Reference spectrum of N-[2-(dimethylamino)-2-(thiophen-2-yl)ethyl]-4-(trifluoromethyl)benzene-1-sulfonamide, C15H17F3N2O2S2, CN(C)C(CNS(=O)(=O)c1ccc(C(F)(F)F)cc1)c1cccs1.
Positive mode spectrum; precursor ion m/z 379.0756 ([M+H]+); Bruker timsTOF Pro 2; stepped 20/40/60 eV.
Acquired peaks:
80.049, 23; 97.011, 30;
124.022, 28; 125.030, 100;
127.026, 5; 145.026, 22;
173.032, 2; 334.018, 36;
336.014, 4; 379.076, 6
